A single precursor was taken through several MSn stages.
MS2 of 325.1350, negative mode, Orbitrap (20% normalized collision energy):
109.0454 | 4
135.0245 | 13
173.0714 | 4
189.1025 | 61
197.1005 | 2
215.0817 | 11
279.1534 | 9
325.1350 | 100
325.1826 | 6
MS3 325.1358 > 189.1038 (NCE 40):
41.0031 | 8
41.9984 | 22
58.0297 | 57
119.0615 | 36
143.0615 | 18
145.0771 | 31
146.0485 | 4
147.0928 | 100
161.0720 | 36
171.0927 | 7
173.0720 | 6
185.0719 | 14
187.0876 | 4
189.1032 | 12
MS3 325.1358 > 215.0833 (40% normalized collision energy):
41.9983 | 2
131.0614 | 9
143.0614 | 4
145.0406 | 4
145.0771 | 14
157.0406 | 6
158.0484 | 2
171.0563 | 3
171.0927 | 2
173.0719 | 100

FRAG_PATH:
C19H18FN2O2- -(C8H5FO)-> C11H13N2O-
C19H18FN2O2- -(C7H7F)-> C12H11N2O2-
{"adduct": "[M-H]-", "formula": "C19H19FN2O2", "smiles": "CC(=O)Nc1cccc2c1CCCN2C(=O)Cc1cccc(F)c1"}
